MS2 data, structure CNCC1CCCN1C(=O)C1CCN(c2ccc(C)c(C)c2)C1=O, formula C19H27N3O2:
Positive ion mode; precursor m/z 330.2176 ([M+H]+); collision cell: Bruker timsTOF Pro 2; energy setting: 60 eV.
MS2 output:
mz,intensity,formula
84.082,100,C5H10N+
105.071,44,C8H9+
132.081,10,C9H10N+
144.082,16,C10H10N+
145.089,16,C10H11N+
152.108,14,C9H14NO+
201.079,16,C12H11NO2+
216.103,58,C13H14NO2+
CCS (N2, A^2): 186.1
